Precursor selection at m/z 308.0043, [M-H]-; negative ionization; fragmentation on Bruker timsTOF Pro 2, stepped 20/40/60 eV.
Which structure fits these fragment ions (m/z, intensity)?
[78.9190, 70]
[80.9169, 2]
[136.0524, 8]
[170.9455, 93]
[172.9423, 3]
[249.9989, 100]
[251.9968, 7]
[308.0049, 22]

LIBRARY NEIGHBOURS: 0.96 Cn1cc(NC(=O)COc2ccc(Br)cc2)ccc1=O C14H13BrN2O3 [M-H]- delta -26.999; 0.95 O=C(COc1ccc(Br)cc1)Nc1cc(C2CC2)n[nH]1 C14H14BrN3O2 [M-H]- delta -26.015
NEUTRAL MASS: 309.0113
FORMULA: C12H12BrN3O2
PRECURSOR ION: C12H11BrN3O2-
SMILES: Cc1cc(NC(=O)COc2ccc(Br)cc2)[nH]n1
NAME: 2-(4-bromophenoxy)-N-(3-methyl-1H-pyrazol-5-yl)acetamide
